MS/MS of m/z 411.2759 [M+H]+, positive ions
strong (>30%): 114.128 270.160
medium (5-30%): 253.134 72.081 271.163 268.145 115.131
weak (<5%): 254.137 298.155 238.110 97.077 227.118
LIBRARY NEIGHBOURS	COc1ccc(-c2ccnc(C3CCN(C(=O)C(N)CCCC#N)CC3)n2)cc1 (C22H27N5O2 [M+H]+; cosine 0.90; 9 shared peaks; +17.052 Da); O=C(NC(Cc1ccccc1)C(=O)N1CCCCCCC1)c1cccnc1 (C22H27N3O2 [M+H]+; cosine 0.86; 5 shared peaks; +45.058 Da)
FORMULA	C24H34N4O2
GROUPS	amide; methoxy; secondary amine; benzene ring; piperidine; pyrimidine
SMILES	CCCC(NC(C)C)C(=O)N1CCC(c2nccc(-c3ccccc3OC)n2)CC1
INSTRUMENT	Bruker timsTOF Pro 2
COLLISION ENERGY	40 eV
CCS	208.2
